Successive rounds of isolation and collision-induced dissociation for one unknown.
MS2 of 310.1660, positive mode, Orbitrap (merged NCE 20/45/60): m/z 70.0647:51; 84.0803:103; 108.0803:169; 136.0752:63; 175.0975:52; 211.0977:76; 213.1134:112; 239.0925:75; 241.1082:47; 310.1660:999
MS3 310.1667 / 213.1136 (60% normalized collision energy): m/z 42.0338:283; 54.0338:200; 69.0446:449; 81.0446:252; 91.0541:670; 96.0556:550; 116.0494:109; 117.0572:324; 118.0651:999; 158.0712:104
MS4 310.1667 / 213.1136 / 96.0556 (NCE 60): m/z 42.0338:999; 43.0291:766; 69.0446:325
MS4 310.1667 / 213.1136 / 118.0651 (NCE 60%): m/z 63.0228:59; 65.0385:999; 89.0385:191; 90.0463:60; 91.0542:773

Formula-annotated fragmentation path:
C17H20N5O+, minus C5H7NO gives C12H13N4+
1. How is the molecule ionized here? [M+H]+
2. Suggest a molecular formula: C17H19N5O
3. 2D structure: Cc1cccc(-c2nc3nc(CN4CCCC4)cc(=O)n3[nH]2)c1
4. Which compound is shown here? 2-(3-METHYLPHENYL)-5-[(PYRROLIDIN-1-YL)METHYL]-4H,7H-[1,2,4]TRIAZOLO[1,5-A]PYRIMIDIN-7-ONE
